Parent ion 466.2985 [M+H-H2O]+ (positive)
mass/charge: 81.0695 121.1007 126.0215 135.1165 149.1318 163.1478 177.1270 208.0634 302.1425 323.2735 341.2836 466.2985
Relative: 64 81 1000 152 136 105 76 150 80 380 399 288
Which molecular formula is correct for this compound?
C26H45NO5S
Class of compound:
Steroids and steroid derivatives
State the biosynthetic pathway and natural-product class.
Terpenoids / Steroids / Cholane steroids
What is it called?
Taurolithocholic acid
What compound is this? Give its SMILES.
CC(CCC(=O)NCCS(=O)(=O)O)C1CCC2C3CCC4CC(O)CCC4(C)C3CCC12C
Best-known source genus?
Homo
Instrument:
Orbitrap ID-X
Collision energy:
30% (normalized)
